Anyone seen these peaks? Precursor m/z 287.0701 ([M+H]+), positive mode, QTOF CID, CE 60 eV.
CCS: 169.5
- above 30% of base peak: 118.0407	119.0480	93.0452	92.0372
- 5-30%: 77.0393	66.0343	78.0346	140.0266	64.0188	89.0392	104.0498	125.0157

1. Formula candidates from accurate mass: C11H11F5O3 (0.0 ppm), C14H11ClN4O (+2.4 ppm), C13H16Cl2N2O (-4.0 ppm), C13H12F2O5 (-8.6 ppm); 52 CHNOPSFCl formulas within 10 ppm
2. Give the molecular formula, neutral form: C14H11ClN4O
3. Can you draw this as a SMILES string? Cc1ccc(NC(=O)c2ccc3nncn3c2)cc1Cl
